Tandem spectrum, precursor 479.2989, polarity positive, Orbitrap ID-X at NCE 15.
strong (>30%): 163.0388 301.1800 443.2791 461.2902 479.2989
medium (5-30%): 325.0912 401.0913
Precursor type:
[M+H-H2O]+
Propose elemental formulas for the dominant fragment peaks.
461.2902 C27H41O6+; 443.2791 C27H39O5+; 301.1800 C19H25O3+
Which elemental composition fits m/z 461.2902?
C27H41O6+
Give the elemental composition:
C27H44O8
NPClassifier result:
Terpenoids > Steroids > Ecdysteroids
What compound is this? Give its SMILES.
CC(O)(CO)CCC(O)C(C)(O)C1CCC2(O)C3=CC(=O)C4CC(O)C(O)CC4(C)C3CCC12C
